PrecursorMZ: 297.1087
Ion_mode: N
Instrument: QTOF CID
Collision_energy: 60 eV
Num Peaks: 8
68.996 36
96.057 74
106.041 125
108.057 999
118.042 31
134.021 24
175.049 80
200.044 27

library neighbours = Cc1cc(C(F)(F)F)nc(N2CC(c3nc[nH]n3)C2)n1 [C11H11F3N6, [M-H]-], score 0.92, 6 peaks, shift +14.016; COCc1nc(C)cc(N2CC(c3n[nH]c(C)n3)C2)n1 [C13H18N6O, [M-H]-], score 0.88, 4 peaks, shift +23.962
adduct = [M-H]-
neutral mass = 298.1154
formula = C12H13F3N6
fragments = 175.049 C7H6F3N2-; 118.042 C6H4N3-; 108.057 C5H6N3-; 106.041 C5H4N3-; 96.057 C4H6N3-; 68.996 CF3-
smiles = Cc1cc(C(F)(F)F)nc(N2CC(c3n[nH]c(C)n3)C2)n1
name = 4-methyl-2-[3-(5-methyl-1H-1,2,4-triazol-3-yl)azetidin-1-yl]-6-(trifluoromethyl)pyrimidine
